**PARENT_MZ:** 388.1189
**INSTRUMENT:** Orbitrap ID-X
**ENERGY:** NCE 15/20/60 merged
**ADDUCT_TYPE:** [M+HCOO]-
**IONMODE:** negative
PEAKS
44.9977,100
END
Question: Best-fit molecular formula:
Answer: C17H18ClN5O
Question: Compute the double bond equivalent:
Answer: 11
Question: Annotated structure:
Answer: Clc1ccc(OC2CCN(c3cc(CC)nc4ncnn34)C2)cc1
